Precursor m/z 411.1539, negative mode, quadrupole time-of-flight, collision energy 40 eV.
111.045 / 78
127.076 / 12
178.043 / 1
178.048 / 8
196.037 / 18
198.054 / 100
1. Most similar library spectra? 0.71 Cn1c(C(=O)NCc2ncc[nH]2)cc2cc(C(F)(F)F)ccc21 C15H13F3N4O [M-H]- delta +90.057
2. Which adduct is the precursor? [M-H]-
3. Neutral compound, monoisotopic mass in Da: 412.1610
4. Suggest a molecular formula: C20H23F3N2O4
5. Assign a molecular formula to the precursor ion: C20H22F3N2O4-
6. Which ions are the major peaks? 198.054 C10H7F3N-; 196.037 C10H5F3N-; 111.045 C6H7O2-
7. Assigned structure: CCOC(=O)C1(CNC(=O)c2cc3cc(C(F)(F)F)ccc3n2C)CCCOC1
